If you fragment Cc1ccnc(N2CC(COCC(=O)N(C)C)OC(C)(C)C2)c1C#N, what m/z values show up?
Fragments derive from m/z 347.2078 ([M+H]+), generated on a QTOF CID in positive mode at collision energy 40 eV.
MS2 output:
Medium (5-30%) | 117.0452; 158.0719; 184.0884; 188.1184; 202.0983; 244.1449; 275.1507; 329.1978
Tall (above 30% of base peak) | 86.0603; 146.0722; 172.0879; 200.1192
CCS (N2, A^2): 182.0
